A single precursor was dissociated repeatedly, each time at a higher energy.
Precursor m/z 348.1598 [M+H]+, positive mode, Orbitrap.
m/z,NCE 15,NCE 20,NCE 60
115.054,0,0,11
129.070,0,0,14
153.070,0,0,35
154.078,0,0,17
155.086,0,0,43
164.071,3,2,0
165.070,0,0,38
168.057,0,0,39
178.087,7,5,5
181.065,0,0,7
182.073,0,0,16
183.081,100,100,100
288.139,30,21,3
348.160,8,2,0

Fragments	288.139 C20H18NO+; 183.081 C13H11O+; 182.073 C13H10O+; 168.057 C12H8O+; 165.070 C13H9+; 155.086 C12H11+; 154.078 C12H10+; 153.070 C12H9+
Formula	C22H21NO3
Class	Benzene and substituted derivatives / Phenylmethylamines
Smiles	O=C(O)CCc1ccc(NCc2cccc(Oc3ccccc3)c2)cc1
